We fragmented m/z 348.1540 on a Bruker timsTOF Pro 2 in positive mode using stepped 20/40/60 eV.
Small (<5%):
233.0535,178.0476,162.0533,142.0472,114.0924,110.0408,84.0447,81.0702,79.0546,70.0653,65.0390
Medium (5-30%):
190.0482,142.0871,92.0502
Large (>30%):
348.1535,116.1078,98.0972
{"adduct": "[M+H]+", "neutral_mass": "347.1457", "formula": "C15H20F3N3O3", "groups": "urea, pyridine, morpholine, trifluoromethyl", "smiles": "CC1CN(C(=O)NCc2cccnc2OCC(F)(F)F)CC(C)O1", "name": "2,6-dimethyl-N-{[2-(2,2,2-trifluoroethoxy)pyridin-3-yl]methyl}morpholine-4-carboxamide"}
